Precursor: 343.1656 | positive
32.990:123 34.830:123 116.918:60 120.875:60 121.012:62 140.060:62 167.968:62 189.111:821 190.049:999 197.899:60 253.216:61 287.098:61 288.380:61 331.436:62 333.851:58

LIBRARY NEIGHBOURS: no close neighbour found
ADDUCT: [M+H]+
FORMULA: C19H22N2O4
PRECURSOR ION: C19H23N2O4+
GROUPS: amide; benzene ring; piperidine; furan
SMILES: Cc1ccc(OCc2ccc(C(=O)N3CCCC(C(N)=O)C3)o2)cc1
INSTRUMENT: Bruker timsTOF Pro 2
COLLISION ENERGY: 40 eV
CCS: 259.6
